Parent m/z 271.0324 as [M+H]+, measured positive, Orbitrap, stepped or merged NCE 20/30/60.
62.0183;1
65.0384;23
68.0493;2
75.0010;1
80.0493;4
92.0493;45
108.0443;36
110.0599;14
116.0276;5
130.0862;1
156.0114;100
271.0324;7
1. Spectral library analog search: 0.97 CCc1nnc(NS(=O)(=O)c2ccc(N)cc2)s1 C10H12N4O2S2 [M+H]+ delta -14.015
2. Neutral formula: C9H10N4O2S2
3. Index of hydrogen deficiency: 7
4. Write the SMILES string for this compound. Cc1nnc(NS(=O)(=O)c2ccc(N)cc2)s1
5. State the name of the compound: sulfamethizole
